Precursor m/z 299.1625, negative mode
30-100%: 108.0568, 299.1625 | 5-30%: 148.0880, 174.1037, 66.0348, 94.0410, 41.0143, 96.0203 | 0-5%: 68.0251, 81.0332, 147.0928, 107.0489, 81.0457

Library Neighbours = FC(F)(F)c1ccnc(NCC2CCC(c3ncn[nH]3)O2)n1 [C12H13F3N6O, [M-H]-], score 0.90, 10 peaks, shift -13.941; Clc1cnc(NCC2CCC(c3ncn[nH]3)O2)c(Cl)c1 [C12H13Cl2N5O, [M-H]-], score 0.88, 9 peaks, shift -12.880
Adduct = [M-H]-
Neutral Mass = 300.1699
Formula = C15H20N6O
Groups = pyrimidine
Smiles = c1(C2CCC(CNc3cc(C)nc(C4CC4)n3)O2)ncn[nH]1
Instrument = Orbitrap ID-X, MSn scans merged into one pseudo-MS2
Collision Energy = stepped or merged NCE 20/40/45/60
